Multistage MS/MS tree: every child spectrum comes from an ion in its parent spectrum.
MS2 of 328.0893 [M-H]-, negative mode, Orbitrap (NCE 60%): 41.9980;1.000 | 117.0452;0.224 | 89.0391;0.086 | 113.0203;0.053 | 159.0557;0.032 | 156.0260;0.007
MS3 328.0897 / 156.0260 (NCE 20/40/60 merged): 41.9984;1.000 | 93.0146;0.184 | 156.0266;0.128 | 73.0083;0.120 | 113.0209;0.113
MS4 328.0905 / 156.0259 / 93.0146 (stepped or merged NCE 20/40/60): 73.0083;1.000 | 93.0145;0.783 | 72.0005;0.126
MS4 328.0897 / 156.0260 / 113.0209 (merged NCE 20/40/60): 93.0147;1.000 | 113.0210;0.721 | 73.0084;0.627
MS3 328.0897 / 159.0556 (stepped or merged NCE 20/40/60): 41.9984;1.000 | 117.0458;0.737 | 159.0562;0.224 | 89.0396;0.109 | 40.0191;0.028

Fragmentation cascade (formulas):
C17H12F2N3O2-, minus C8H5F2NO gives C9H7N2O-
Q: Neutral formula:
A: C17H13F2N3O2
Q: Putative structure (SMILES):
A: O=C(NCCc1nnc(-c2ccccc2)o1)c1ccc(F)c(F)c1
